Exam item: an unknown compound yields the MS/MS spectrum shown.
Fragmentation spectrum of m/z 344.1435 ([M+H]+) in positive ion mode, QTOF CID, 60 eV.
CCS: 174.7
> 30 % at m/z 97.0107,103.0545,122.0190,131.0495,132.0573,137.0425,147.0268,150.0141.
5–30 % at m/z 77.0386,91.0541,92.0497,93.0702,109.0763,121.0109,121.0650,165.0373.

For [M+H]+ the neutral molecule weighs 344.1435 - 1.0073 = 343.1362.
Note: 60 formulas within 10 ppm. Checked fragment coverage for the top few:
C15H22FN3O3S -1.1 ppm, 100%
C18H21N3O2S +2.3 ppm, 100%
C16H26NO3PS -2.6 ppm, 97%
C11H18FN9OS +6.8 ppm, 100%
Rather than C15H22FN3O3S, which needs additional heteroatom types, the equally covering C18H21N3O2S is selected (+2.3 ppm, RDBE 10).
Annotated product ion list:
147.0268 C9H7S+, loss of C9H15N3O2
137.0425 C8H9S+, loss of C10H13N3O2
122.0190 C7H6S+, loss of C11H16N3O2
97.0107 C5H5S+, loss of C13H17N3O2
92.0497 C6H6N+, loss of C12H16N2O2S
Proposed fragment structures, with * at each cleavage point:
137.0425 *C1CC1c1ccc(C)s1
122.0190 *c1ccc(C2CC2*)s1
97.0107 *c1ccc(C)s1
92.0497 *Cc1cccnc1
Formula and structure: C18H21N3O2S; Cc1ccc(C2CC2C(=O)NCCC(=O)NCc2cccnc2)s1
